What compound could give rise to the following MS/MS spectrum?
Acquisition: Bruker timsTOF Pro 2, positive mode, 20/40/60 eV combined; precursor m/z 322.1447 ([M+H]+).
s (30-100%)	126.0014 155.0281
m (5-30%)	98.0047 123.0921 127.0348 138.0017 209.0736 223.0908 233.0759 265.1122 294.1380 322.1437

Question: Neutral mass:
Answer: 321.1372
Question: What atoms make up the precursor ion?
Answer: C13H20N7OS+
Question: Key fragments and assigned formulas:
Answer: 223.0908 C11H15N2OS+; 209.0736 C10H13N2OS+; 155.0281 C6H7N2OS+; 126.0014 C5H4NOS+; 98.0047 C4H4NS+
Question: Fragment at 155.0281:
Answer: C6H7N2OS+
Question: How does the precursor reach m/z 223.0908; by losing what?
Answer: C2H5N5
Question: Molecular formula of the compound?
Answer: C13H19N7OS
Question: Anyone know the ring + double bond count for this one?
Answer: 8
Question: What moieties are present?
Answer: amide; primary amine; piperidine; thiazole
Question: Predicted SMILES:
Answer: NCCc1nc(C(=O)N2CCCC(Cc3nnn[nH]3)C2)cs1
